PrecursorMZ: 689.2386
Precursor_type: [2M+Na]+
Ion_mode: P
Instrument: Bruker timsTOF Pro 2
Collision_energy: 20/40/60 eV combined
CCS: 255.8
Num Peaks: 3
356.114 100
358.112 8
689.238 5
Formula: C17H20ClN3O2
